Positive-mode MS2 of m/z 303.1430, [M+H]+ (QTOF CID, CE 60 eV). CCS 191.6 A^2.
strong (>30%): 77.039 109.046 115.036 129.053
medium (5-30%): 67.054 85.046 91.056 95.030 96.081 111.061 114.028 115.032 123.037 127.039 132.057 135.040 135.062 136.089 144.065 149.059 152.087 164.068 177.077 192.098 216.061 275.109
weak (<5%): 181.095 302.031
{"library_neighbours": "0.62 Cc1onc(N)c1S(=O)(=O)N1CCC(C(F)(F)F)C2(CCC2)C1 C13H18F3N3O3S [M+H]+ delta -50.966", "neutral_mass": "302.1354", "formula": "C13H17F3N4O", "fragments": "192.098 C9H13F3N+; 177.077 C8H9N4O+; 164.068 C7H9F3N+; 152.087 C9H11FN+; 77.039 C6H5+", "groups": "amide; piperidine; trifluoromethyl", "name": "6-(1-methyl-1H-1,2,3-triazole-5-carbonyl)-9-(trifluoromethyl)-6-azaspiro[3.5]nonane", "smiles": "C1CC2(C1)CN(C(=O)c1cnnn1C)CCC2C(F)(F)F"}
